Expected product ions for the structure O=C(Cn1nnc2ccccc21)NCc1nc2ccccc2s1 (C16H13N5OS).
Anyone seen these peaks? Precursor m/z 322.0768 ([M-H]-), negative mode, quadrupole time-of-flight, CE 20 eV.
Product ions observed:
tall [> 30 %]: 118.042 [C6H4N3-]; 322.077 [C16H12N5OS-]
medium [5–30 %]: 134.007 [C7H4NS-]; 189.013 [C9H5N2OS-]
short [≤ 5 %]: 251.064; 201.013; 203.029 [C10H7N2OS-]
